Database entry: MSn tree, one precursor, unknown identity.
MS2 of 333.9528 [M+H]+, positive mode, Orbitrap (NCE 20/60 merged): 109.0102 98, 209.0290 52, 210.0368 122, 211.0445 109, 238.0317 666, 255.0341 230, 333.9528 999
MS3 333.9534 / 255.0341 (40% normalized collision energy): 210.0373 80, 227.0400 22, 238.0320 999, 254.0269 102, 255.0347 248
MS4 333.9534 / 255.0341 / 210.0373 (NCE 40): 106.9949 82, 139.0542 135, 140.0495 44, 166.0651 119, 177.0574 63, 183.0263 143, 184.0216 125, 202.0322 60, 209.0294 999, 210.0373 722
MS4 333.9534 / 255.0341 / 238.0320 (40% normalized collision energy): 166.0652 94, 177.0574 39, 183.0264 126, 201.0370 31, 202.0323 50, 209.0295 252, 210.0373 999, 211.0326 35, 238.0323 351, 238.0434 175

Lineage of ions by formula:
C14H9BrNO2S+, minus Br gives C14H9NO2S+, minus CHO2 gives C13H8NS+
C14H9BrNO2S+, minus Br gives C14H9NO2S+, minus HO gives C14H8NOS+
FORMULA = C14H8BrNO2S
CLASS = Benzothiazoles
NAME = 2-(2-bromophenyl)-1,3-benzothiazole-6-carboxylic acid
SMILES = OC(=O)c1ccc2nc(-c3ccccc3Br)sc2c1
